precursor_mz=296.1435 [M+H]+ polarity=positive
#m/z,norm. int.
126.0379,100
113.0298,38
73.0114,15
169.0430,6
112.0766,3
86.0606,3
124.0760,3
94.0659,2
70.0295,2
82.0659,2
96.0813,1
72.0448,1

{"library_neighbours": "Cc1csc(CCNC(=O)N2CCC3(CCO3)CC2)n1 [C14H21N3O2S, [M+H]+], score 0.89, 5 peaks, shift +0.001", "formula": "C14H21N3O2S", "name": "3-cyclopropyl-N-[2-(4-methyl-1,3-thiazol-2-yl)ethyl]morpholine-4-carboxamide", "smiles": "Cc1csc(CCNC(=O)N2CCOCC2C2CC2)n1", "instrument": "Bruker timsTOF Pro 2", "collision_energy": "60 eV", "ccs": "167.6"}
